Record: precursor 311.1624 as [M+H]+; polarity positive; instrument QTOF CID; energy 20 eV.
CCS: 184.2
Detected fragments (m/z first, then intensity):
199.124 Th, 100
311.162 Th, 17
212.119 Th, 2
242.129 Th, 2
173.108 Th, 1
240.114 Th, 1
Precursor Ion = C16H19N6O+
Fragments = 199.124 C13H15N2+
Formula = C16H18N6O
Rdbe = 11
Groups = amide, benzene ring, pyrazole
Smiles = Cc1cc(C)n(-c2ccc(C(C)NC(=O)c3c[nH]nn3)cc2)n1
Name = N-{1-[4-(3,5-dimethyl-1H-pyrazol-1-yl)phenyl]ethyl}-1H-1,2,3-triazole-4-carboxamide
